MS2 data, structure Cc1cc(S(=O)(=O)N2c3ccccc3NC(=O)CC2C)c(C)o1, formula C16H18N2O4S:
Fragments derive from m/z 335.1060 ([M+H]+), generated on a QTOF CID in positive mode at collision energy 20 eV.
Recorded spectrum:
**+++ (>30%)** 176.095
**++ (5-30%)** 161.071 159.092
**+ (<5%)** 291.081 158.084 134.091 133.076 119.060
CCS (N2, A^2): 177.8
